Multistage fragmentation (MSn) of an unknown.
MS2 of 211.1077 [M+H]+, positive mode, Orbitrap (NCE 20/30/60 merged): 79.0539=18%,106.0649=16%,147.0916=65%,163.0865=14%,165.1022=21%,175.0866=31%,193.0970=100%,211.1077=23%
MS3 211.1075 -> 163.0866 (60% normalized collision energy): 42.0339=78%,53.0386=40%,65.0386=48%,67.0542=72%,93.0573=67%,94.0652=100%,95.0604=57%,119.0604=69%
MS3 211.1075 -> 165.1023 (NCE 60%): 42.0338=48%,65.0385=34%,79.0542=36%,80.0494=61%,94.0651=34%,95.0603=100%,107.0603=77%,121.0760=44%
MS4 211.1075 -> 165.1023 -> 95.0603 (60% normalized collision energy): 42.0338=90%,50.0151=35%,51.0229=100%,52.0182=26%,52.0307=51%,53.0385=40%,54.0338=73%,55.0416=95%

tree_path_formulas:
C10H15N2O3+ -(CH4O2)-> C9H11N2O+
C10H15N2O3+ -(CH2O2)-> C9H13N2O+ -(C4H6O)-> C5H7N2+
formula	C10H14N2O3
smiles	Cn1cc(C(=O)O)c(C2CCOCC2)n1
